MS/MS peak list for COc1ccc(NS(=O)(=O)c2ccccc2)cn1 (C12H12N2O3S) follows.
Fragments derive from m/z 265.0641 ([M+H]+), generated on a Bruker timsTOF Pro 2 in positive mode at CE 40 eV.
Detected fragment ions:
81.0457[8](C4H5N2+) 82.0299[10] 109.0405[100](C5H5N2O+) 124.0639[20](C6H8N2O+)
